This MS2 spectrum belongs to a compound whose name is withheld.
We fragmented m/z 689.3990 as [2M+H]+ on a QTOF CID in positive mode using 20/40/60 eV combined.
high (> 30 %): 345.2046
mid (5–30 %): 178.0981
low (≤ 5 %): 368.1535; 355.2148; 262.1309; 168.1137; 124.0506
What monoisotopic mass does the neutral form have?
344.1961
Parent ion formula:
C34H49N12O4+
Fragment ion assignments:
345.2046 C17H25N6O2+; 178.0981 C9H12N3O+; 168.1137 C8H14N3O+
What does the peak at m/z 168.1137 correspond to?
C8H14N3O+
Composition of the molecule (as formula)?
C17H24N6O2
Unsaturation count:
9
Which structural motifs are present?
amide, piperidine, pyrazole
Molecular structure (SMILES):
CC(C)N(C)c1cnn(C2CCCN(C(=O)c3cc[nH]n3)C2)c(=O)c1
What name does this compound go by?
5-[methyl(propan-2-yl)amino]-2-[1-(1H-pyrazole-3-carbonyl)piperidin-3-yl]-2,3-dihydropyridazin-3-one
